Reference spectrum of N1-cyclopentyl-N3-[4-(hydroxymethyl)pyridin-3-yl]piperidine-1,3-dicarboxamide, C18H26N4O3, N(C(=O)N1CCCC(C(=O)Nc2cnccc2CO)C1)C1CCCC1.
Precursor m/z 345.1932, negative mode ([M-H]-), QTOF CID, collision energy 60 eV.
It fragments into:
ABUNDANT (>30%): [93.046 [C5H5N2-], 128.072]
LESS ABUNDANT (5-30%): [121.041 [C6H5N2O-]]
LOW ABUNDANCE (<5%): [204.114 [C11H14N3O-]]
